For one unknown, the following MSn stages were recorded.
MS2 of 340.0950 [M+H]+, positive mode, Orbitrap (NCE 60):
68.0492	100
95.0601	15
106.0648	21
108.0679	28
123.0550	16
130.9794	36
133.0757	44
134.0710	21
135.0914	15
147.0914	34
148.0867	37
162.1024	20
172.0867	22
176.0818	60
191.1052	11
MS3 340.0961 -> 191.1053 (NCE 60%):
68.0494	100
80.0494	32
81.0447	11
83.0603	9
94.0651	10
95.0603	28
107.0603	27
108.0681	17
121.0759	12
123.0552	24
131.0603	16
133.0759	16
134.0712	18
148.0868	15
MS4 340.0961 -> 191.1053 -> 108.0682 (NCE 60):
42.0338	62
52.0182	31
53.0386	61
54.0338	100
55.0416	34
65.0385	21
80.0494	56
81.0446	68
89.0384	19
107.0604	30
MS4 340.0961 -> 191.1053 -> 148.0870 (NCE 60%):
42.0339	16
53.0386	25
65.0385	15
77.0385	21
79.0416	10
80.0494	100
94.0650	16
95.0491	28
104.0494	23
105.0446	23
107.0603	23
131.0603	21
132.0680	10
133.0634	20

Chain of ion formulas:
C14H18N3O5S+ -(C4H5O4S)-> C10H13N3O+ -(C4H5NO)-> C6H8N2+
C14H18N3O5S+ -(C4H5O4S)-> C10H13N3O+ -(C2H3O)-> C8H10N3+
{"formula": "C14H17N3O5S", "smiles": "Cn1cc(C(=O)O)c(C2CCCN(S(=O)(=O)c3ccoc3)C2)n1"}
